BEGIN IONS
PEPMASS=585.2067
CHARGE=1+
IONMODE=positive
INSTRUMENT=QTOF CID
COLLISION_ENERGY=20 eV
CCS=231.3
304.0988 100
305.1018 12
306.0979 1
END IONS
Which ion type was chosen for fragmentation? [2M+Na]+
Monoisotopic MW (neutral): 281.1086
Formula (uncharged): C14H19NO3S
How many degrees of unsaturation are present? 6
